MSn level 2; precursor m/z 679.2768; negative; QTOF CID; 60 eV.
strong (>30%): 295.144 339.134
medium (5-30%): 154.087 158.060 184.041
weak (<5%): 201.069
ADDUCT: [2M-H]-
FORMULA: C19H20N2O4
FRAGMENTS: 339.134 C19H19N2O4-, 295.144 C18H19N2O2-, 154.087 C8H12NO2-
GROUPS: carboxylic acid; amide; benzene ring; pyridine; pyrrolidine
SMILES: c1(C)c(C(=O)N2CC3CCCC3(C(=O)O)C2)c(O)nc2ccccc12
